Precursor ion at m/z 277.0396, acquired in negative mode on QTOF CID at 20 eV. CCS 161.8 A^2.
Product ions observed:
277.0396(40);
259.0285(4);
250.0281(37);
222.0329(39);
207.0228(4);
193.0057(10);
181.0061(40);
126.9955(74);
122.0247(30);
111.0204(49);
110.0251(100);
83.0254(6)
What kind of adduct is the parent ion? [M-H]-
Fragment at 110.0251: C5H4NO2-
Assigned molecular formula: C13H11ClN2O3
Which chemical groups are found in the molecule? amide; benzene ring; aryl chloride
Canonical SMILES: n1cc(NC(=O)C2COc3ccc(Cl)cc3C2)co1
